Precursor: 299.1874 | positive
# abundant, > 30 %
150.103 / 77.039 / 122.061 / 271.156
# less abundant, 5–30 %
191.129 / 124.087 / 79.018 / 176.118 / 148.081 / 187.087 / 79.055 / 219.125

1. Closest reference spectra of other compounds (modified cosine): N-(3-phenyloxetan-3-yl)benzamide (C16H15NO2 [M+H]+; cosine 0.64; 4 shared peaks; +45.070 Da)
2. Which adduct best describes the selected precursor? [M+H]+
3. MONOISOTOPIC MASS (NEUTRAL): 298.1794
4. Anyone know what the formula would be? C17H22N4O
5. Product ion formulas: 150.103 C8H12N3+; 122.061 C7H8NO+; 77.039 C6H5+
6. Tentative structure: C#CC1(C(=O)N2CCN(c3nc(C)cc(C)n3)CC2)CCC1
7. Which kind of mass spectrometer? Bruker timsTOF Pro 2
8. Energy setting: 40 eV
9. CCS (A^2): 172.5
